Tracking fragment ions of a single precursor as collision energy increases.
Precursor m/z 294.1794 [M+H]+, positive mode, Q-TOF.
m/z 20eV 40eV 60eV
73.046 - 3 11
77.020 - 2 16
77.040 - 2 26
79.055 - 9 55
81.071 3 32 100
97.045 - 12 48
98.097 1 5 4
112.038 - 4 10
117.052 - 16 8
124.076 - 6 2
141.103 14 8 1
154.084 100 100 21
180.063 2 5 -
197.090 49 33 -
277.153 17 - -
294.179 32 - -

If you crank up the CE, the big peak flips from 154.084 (C6H11F3N+) to 81.071 (C6H9+).
{"fragments": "277.153 C13H20F3N2O+, 197.090 C7H12F3N2O+, 154.084 C6H11F3N+, 141.103 C7H13N2O+, 117.052 C6H7F2+, 81.071 C6H9+, 77.020 C3H3F2+, 73.046 C4H6F+", "formula": "C13H22F3N3O", "smiles": "CC1(CC(F)(F)F)CN(C(=O)NC2CCC(CN)C2)C1"}
